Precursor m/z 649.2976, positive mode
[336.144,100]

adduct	[2M+Na]+
formula	C16H19N5O2
precursor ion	C32H38N10NaO4+
fragments	336.144 C16H19N5NaO2+
rdbe	10
instrument	Bruker timsTOF Pro 2
collision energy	stepped 20/40/60 eV
ccs	248.2
